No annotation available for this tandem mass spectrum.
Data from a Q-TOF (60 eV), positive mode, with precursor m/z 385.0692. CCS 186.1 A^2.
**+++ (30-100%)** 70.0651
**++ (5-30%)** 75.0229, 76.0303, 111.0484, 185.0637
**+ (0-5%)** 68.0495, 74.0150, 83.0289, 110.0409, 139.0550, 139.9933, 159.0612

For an [M+H]+ ion, the uncharged species has mass 385.0692 - 1.0073 = 384.0619 Da.
Accurate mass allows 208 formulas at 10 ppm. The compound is C16H17FN2O4S2 (+1.4 ppm, 9 rings plus double bonds).
Fragment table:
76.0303 C6H4+, loss of C10H14FN2O4S2
75.0229 C6H3+, loss of C10H15FN2O4S2
74.0150 C6H2+, loss of C10H16FN2O4S2
70.0651 C4H8N+, loss of C12H10FNO4S2; pyrrolinium (proline/pyrrolidine immonium)
We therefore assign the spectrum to c1ccc(F)cc1NS(=O)(=O)c1ccc(S(=O)(=O)N2CCCC2)cc1, a compound of formula C16H17FN2O4S2.
